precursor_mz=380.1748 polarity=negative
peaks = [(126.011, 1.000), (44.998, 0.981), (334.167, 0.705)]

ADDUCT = [M+HCOO]-
NEUTRAL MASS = 335.1764
FORMULA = C18H26ClN3O
SMILES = O=C(NCC1CCN(C2CCCC2)CC1)Nc1ccccc1Cl
INSTRUMENT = Orbitrap ID-X
COLLISION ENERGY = stepped or merged NCE 15/20/60
